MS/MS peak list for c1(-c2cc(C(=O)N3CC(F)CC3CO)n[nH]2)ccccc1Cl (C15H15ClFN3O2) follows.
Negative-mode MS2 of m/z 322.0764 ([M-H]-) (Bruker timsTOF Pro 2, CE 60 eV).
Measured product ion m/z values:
above 30% of base peak | 177.022, 141.046
5-30% | 174.996, 65.014, 80.051, 169.041, 205.017, 114.036
below 5% | 202.019, 140.037, 195.060, 66.034, 139.030, 193.077, 94.030, 92.049, 105.033
CCS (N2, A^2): 175.3
